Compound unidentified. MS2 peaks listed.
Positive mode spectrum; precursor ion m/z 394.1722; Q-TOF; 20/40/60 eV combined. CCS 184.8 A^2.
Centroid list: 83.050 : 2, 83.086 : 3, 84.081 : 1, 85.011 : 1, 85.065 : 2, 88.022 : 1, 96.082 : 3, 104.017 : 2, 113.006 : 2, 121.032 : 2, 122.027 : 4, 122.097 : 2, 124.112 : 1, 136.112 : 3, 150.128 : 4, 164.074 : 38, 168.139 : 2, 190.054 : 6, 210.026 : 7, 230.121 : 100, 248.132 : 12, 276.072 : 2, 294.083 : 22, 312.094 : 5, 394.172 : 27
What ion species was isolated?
[M+H]+
Computed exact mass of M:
393.1644
Annotated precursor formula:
C17H32NO5S2+
Loss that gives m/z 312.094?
C6H10
Formula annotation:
C17H31NO5S2
Ring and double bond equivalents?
3
Structural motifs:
amide
What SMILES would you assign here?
CC(C)C(C(=O)N1CCC(C)S(=O)(=O)CC1)S(=O)(=O)C1CCCCC1
Molecule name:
4-[2-(cyclohexanesulfonyl)-3-methylbutanoyl]-7-methyl-1lambda6,4-thiazepane-1,1-dione
